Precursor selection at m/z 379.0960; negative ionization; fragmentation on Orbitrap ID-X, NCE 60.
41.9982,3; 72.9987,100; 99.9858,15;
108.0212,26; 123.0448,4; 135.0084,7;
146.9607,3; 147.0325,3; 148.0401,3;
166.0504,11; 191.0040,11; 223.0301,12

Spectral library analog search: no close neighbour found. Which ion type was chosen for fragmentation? [M-H]-. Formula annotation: C17H20N2O6S. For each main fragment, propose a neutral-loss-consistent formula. 166.0504 C8H8NO3-, 135.0084 C7H3O3-, 108.0212 C6H4O2-, 99.9858 C3H2NOS-, 72.9987 C2H3NS-. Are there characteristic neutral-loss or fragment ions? 41.9982 = cyanate. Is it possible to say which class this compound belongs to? Organic acids and derivatives > Carboxylic acids and derivatives > Amino acids, peptides, and analogues. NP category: Amino acids and Peptides; β-lactams; Penicillins. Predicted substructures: carboxylic acid; amide; lactam; methoxy; thioether; benzene ring. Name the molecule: methicillin. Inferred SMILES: COc1cccc(OC)c1C(=O)NC1C(=O)N2C1SC(C)(C)C2C(=O)O. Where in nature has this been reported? Tanacetum argenteum.
